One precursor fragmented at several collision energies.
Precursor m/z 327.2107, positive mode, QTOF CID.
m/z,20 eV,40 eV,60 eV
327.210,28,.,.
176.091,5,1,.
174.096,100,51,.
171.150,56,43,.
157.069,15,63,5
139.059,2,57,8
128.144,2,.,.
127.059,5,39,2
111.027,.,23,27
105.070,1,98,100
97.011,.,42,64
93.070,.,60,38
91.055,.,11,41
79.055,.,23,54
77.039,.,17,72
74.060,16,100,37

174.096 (C8H16NOS+) dominates at low energy and 105.070 (C8H9+) at high energy.
Which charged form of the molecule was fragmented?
[M+H]+
Which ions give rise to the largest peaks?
174.096 C8H16NOS+, 171.150 C9H19N2O+, 157.069 C8H13OS+, 139.059 C8H11S+, 127.059 C7H11S+, 111.027 C6H7S+, 105.070 C8H9+, 97.011 C5H5S+
Best-fit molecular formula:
C17H30N2O2S
Can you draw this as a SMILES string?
C(=O)(NC1CCCCCCC1)NC1CCOC2(CCSC2)C1
